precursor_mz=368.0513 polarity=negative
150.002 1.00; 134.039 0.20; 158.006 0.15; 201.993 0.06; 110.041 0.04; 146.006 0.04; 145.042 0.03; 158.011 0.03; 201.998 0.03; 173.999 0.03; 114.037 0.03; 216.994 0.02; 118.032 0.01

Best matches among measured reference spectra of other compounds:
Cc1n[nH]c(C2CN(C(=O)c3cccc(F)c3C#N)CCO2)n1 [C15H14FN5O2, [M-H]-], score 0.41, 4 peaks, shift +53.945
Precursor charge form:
[M-H]-
Determine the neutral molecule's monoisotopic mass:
369.0583
Chemical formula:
C18H12FN3O3S
Q: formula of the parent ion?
C18H11FN3O3S-
Substructure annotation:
imide, thioether, benzene ring, aryl fluoride
Tentative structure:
O=C1CC(Sc2nnc(-c3ccccc3)o2)C(=O)N1c1ccccc1F
Instrument:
Bruker timsTOF Pro 2
Which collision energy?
60 eV
CCS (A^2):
184.2
